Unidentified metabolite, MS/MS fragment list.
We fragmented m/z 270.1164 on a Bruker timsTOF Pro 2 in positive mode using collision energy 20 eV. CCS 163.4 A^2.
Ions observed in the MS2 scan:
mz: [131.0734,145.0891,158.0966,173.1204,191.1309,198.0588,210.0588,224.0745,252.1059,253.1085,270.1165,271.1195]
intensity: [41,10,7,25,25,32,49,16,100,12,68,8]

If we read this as [M+H]+, the neutral should be 270.1164 - 1.0073 = 269.1091 Da.
Mass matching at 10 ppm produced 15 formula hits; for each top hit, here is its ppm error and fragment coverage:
C11H13F2N5O +1.1 ppm, 86%
C13H19NO3S +2.1 ppm, 94%
C7H20N5O2PS +5.9 ppm, 46%
Under C13H19NO3S, m/z 191.1309 reads as C12H17NO+; under C11H13F2N5O it has no valid formula.
Since C13H19NO3S explains more fragment intensity than any rival, it was chosen (+2.1 ppm, RDBE 5).
Formulas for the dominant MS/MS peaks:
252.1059 C13H18NO2S+, loss of water (H2O)
210.0588 C10H12NO2S+, loss of C3H8O
198.0588 C9H12NO2S+, loss of C4H8O
191.1309 C12H17NO+, loss of CH3O2S
173.1204 C12H15N+, loss of CH5O3S
The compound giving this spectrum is 3-methanesulfonyl-4-methyl-N-[(3-methyloxetan-3-yl)methyl]aniline, C13H19NO3S, SMILES Cc1ccc(NCC2(C)COC2)cc1S(C)(=O)=O.
